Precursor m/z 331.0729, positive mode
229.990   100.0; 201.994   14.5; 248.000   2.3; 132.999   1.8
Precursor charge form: [M+H]+
Possible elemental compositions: C20H6N6 (+0.7 ppm), C14H13F3N2O2S (+1.9 ppm), C12H15F4O4P (+3.7 ppm), C12H17ClF2O6 (-7.7 ppm); 99 CHNOPSFCl formulas within 10 ppm
So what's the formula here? C14H13F3N2O2S
Which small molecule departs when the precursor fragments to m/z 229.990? C5H11NO
Suggested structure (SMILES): CCOC1CN(C(=O)c2cccc3sc(C(F)(F)F)nc23)C1
Chemical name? 4-(3-ethoxyazetidine-1-carbonyl)-2-(trifluoromethyl)-1,3-benzothiazole
Which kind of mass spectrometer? Bruker timsTOF Pro 2
CE: 40 eV
CCS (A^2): 168.5
